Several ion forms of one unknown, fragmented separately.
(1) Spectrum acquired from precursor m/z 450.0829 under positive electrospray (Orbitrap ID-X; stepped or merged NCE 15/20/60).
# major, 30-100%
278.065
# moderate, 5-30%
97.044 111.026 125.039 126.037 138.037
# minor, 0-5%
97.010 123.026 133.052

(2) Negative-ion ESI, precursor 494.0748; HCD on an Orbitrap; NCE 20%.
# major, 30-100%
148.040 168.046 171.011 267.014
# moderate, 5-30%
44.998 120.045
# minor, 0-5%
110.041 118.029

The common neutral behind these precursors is 449.0756 from 450.0829 as [M+H]+, 449.0766 from 494.0748 as [M+HCOO]-.
Formula:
C21H20FNO5S2
Fragment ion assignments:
from the [M+HCOO]- precursor, 267.014 C12H11O3S2-, 171.011 C7H7O3S-, 120.045 C7H6NO-
In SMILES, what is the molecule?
COc1ccc(S(=O)(=O)C(CNC(=O)COc2ccccc2F)c2cccs2)cc1
